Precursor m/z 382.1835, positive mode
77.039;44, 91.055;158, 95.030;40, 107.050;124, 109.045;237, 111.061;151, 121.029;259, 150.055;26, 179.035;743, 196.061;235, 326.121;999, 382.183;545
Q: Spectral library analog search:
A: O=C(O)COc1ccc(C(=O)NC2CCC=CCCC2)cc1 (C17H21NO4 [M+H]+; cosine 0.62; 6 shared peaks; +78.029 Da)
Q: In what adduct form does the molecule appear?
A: [M+H]+
Q: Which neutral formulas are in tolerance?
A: C20H25F2NO4 (+2.8 ppm), C17H32ClNO4S (+5.7 ppm), C26H23NO2 (+8.8 ppm), C18H33ClFNS2 (+9.2 ppm); 65 CHNOPSFCl formulas within 10 ppm
Q: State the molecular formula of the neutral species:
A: C20H25F2NO4
Q: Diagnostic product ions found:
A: 77.039 = phenyl
Q: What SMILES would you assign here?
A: CC(C)(C)OC(=O)COc1ccc(C(=O)NC2CC3(C2)CC(F)(F)C3)cc1
Q: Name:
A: tert-butyl 2-[4-({6,6-difluorospiro[3.3]heptan-2-yl}carbamoyl)phenoxy]acetate
Q: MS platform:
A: Bruker timsTOF Pro 2
Q: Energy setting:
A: 20/40/60 eV combined
Q: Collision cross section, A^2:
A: 208.1
